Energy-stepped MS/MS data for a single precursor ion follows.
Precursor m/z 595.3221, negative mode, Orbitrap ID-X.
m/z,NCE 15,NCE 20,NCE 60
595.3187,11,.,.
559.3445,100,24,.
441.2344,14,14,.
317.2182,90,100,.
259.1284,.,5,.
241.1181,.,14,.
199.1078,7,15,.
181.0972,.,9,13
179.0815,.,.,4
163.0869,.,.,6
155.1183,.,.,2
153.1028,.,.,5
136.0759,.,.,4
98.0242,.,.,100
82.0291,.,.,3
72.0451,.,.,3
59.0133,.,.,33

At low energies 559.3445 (C25H47N6O8-) dominates the spectrum; 98.0242 (C4H4NO2-) does so at high energies.
Adduct: [M+Cl]-
Formula: C25H48N6O8
Smiles: CC(=O)N(O)CCCCCNC(=O)CCC(=O)N(O)CCCCCNC(=O)CCC(=O)N(O)CCCCCN
Name: deferoxamine
Reported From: Streptomyces coelicolor, Streptomyces albidoflavus, Streptomyces pilosus and 10 more
